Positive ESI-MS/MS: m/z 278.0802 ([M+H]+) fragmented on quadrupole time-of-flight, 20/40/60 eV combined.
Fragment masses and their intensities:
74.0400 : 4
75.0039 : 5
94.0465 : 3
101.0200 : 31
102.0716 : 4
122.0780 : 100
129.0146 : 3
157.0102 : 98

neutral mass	277.0726
precursor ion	C12H12F4NO2+
fragments	157.0102 C7H3F2O2+, 122.0780 C5H10F2N+, 102.0716 C5H9FN+, 101.0200 C5H3F2+, 75.0039 C3HF2+, 74.0400 C3H5FN+
formula	C12H11F4NO2
rdbe	6
groups	amide, phenol, benzene ring, aryl fluoride
smiles	C1(N(CC(F)F)C(=O)c2c(O)cc(F)cc2F)CC1
